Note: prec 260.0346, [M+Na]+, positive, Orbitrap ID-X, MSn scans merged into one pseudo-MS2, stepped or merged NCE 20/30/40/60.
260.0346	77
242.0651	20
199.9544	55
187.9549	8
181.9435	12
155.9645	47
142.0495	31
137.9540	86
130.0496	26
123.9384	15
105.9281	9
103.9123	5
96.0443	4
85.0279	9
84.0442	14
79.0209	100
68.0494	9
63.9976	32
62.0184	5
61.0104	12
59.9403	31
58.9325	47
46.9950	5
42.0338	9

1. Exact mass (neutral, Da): 237.0460
2. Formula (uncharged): C11H11NO3S
3. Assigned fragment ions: 155.9645 C7HNaOS+, 130.0496 C5H8NO3+, 84.0442 C4H6NO+
4. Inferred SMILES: O=C(O)CCN1C(=O)CSc2ccccc21
